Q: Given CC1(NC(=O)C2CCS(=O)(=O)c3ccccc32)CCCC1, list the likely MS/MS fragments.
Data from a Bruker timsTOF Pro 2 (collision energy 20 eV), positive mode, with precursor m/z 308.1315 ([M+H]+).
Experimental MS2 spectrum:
Masse 209.027, Int. 1000 (C10H9O3S+)
Masse 226.054, Int. 804 (C10H12NO3S+)
Masse 181.033, Int. 711 (C9H9O2S+)
Masse 308.132, Int. 63 (C16H22NO3S+)
Masse 83.086, Int. 33 (C6H11+)
CCS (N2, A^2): 169.3
